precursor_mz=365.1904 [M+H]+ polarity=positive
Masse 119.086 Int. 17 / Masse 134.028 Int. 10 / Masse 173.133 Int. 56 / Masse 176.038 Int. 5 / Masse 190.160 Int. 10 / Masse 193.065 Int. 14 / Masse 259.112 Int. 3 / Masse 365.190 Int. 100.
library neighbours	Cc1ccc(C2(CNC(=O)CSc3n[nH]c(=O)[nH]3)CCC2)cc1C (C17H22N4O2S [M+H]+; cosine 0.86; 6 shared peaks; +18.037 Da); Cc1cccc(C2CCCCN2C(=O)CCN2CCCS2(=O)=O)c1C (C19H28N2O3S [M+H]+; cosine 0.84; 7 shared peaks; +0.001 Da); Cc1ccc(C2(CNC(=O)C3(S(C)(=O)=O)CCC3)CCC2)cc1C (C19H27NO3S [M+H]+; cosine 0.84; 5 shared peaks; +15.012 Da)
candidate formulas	C15H27F2N4O2P (-2.3 ppm), C19H28N2O3S (+2.9 ppm), C12H28F3N4O3P (-5.5 ppm); 55 CHNOPSFCl formulas within 10 ppm
formula	C19H28N2O3S
fragments	190.160 C13H20N+, 173.133 C13H17+, 119.086 C9H11+
smiles	Cc1ccc(C2(CNC(=O)CCN3CCCS3(=O)=O)CCC2)cc1C
instrument	Bruker timsTOF Pro 2
collision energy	20 eV
ccs	188.4
